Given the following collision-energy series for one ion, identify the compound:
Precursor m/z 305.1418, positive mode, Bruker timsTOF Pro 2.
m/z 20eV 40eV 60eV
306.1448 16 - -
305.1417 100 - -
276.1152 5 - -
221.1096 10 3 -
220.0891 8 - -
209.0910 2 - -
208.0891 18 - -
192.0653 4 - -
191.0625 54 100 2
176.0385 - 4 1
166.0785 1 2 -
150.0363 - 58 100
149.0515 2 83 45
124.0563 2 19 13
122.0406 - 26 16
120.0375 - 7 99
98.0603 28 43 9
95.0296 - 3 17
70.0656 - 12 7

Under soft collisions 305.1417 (C15H18FN4O2+) leads; under hard collisions 150.0363 (C8H5FNO+) leads.
ADDUCT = [M+H]+
FRAGMENTS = 208.0891 C10H11FN3O+; 191.0625 C10H8FN2O+; 150.0363 C8H5FNO+; 149.0515 C8H6FN2+; 124.0563 C7H7FN+; 122.0406 C7H5FN+; 98.0603 C5H8NO+; 95.0296 C6H4F+
FORMULA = C15H17FN4O2
SMILES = Cc1nc(C(NC(=O)C2CCNC2)c2ccccc2F)no1
